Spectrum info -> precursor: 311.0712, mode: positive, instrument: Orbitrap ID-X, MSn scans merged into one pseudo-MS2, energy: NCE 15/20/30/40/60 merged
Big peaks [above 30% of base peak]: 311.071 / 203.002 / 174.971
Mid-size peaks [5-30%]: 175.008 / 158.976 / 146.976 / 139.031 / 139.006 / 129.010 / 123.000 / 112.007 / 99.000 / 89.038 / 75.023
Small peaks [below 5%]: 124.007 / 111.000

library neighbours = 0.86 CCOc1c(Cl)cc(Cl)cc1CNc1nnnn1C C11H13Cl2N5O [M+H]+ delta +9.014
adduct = [M+H]+
formula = C15H16Cl2N2O
fragments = 203.002 C9H9Cl2O+, 175.008 C8H9Cl2+, 174.971 C7H5Cl2O+, 158.976 C7H5Cl2+, 146.976 C6H5Cl2+, 139.031 C8H8Cl+, 123.000 C7H4Cl+, 75.023 C6H3+
smiles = CCOc1c(Cl)cc(Cl)cc1CNCc1cccnc1
